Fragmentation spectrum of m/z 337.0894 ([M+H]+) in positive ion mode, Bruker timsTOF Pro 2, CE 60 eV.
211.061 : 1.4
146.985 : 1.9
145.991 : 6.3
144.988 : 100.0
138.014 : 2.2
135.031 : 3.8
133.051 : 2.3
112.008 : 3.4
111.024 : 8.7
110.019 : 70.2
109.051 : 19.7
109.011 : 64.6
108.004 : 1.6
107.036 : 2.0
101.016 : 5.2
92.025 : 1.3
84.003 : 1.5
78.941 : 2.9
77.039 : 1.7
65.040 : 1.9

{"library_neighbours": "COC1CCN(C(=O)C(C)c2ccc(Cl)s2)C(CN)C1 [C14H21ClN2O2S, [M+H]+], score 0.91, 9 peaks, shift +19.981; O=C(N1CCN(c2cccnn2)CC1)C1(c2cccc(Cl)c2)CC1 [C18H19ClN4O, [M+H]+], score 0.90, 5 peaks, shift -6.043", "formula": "C15H17ClN4OS", "smiles": "CC(C(=O)Nc1nn(C(C)(C)C)cc1C#N)c1ccc(Cl)s1"}
